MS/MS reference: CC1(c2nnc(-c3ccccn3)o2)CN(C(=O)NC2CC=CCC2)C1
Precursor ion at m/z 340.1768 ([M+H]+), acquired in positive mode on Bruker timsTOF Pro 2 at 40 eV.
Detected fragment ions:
**low abundance** 106.029 [C6H4NO+] 117.058
**less abundant** 78.034 [C5H4N+] 131.073 160.087 [C9H10N3+]
**abundant** 188.082 [C10H10N3O+]
CCS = 179.2
